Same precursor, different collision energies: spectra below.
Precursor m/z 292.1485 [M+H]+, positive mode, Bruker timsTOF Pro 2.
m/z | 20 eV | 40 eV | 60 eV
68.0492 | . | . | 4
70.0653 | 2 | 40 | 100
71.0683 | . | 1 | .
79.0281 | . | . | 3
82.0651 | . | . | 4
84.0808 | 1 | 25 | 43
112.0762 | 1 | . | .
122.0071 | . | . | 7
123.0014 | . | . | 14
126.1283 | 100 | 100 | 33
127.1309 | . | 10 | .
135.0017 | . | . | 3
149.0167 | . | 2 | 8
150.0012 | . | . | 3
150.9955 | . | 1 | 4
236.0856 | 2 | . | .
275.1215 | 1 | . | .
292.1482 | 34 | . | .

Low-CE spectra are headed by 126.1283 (C8H16N+); high-CE spectra are headed by 70.0653 (C4H8N+).
Fragment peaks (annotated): 126.1283 C8H16N+, 123.0014 C5H3N2S+, 84.0808 C5H10N+, 70.0653 C4H8N+. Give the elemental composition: C15H21N3OS. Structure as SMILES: CC(C)CN(CCC(=O)Nc1sccc1C#N)C1CC1.
